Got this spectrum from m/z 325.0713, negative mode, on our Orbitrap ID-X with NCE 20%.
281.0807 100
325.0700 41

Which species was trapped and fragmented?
[M-H]-
Empirical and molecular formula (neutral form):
C18H14O6
Inferred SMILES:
CCCc1c(C(=O)O)cc2c(c1O)C(=O)c1c(O)cccc1C2=O
